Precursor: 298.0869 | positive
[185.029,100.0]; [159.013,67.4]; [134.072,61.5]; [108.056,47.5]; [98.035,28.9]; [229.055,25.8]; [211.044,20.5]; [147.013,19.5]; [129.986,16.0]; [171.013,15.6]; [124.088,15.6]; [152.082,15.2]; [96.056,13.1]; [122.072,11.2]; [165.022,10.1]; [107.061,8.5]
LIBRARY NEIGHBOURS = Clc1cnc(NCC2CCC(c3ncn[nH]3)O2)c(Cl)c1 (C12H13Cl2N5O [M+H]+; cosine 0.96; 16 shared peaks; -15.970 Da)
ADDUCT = [M+H]+
FORMULA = C12H13ClFN5O
PRECURSOR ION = C12H14ClFN5O+
FRAGMENTS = 229.055 C10H11ClFN2O+, 211.044 C10H9ClFN2+, 185.029 C8H7ClFN2+, 159.013 C6H5ClFN2+, 98.035 C3H4N3O+
SMILES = Fc1cc(Cl)cnc1NCC1CCC(c2ncn[nH]2)O1
INSTRUMENT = Bruker timsTOF Pro 2
COLLISION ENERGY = 40 eV
CCS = 160.6
